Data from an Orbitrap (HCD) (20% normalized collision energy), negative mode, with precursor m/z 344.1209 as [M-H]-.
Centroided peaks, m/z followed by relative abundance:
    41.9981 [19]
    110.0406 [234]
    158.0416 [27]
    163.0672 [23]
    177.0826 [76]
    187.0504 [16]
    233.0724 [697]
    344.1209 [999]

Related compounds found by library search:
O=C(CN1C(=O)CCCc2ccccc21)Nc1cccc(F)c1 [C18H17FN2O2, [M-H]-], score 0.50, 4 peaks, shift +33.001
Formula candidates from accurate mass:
C13H18ClF2N7 (+0.4 ppm), C18H17F2N3O2 (-2.0 ppm), C11H23NO11 (+3.1 ppm), C13H23N5O2S2 (-3.3 ppm), C11H22F2N3O5P (+4.8 ppm); 36 CHNOPSFCl formulas within 5 ppm
From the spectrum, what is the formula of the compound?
C18H17F2N3O2
Assign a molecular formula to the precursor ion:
C18H16F2N3O2-
What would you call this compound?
3-[1-(4-FLUORO-3-METHYLPHENYL)-2-OXOPYRROLIDIN-3-YL]-1-(4-FLUOROPHENYL)UREA
Give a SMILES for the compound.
Cc1cc(N2CCC(NC(=O)Nc3ccc(F)cc3)C2=O)ccc1F
